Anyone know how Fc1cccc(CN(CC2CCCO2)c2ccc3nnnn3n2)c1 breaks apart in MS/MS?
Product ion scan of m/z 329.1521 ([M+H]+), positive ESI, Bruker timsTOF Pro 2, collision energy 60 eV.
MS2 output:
{"data": [[83.030, 23.5], [107.061, 3.1], [109.046, 100.0], [149.058, 6.4]]}
CCS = 179.6
